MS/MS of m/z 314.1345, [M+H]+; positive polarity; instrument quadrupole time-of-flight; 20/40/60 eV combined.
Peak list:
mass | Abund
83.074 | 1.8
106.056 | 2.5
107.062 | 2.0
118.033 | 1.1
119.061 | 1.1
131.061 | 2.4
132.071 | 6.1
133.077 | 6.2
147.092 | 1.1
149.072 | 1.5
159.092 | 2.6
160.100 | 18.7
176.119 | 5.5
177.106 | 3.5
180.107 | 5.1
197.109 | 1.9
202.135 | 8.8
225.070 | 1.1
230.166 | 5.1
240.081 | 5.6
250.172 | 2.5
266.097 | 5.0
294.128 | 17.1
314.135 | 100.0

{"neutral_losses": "FH (hydrogen fluoride) to 294.128", "formula": "C14H20FN3O2S", "groups": "aniline nitrogen, sulfonamide, pyridine, piperidine, pyrrolidine", "smiles": "O=S(=O)(c1ccnc(N2CCCC(F)C2)c1)N1CCCC1"}
